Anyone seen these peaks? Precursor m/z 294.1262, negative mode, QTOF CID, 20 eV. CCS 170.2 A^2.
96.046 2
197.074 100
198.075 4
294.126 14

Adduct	[M-H]-
Candidate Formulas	C14H18FN3O3 (+0.9 ppm), C13H23ClFNO3 (-5.3 ppm), C14H18F5N (-8.3 ppm); 23 CHNOPSFCl formulas within 10 ppm
Formula	C14H18FN3O3
Smiles	COc1cc(F)cc(CNC(=O)NC2CC(=O)N(C)C2)c1
